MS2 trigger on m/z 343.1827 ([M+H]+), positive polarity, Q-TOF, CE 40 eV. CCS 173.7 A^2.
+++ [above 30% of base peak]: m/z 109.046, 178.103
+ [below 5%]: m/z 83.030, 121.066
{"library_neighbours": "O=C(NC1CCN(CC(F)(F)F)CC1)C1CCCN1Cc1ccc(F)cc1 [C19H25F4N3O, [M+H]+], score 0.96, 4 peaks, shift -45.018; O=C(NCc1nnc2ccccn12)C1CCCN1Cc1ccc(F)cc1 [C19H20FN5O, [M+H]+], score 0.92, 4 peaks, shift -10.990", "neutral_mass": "342.1744", "candidate_formulas": "C12H25ClF2N6O (+2.3 ppm), C14H31ClN2O3S (+3.0 ppm), C20H23FN2O2 (+3.1 ppm), C15H23F5N2O (+6.9 ppm), C10H27N6O5P (-7.7 ppm); 43 CHNOPSFCl formulas within 10 ppm", "formula": "C20H23FN2O2", "fragments": "178.103 C11H13FN+, 109.046 C7H6F+", "diagnostic_ions": "109.046 = fluorobenzyl", "smiles": "O=C(C1CCCN1Cc1ccc(F)cc1)N1CCCc2occc2C1"}
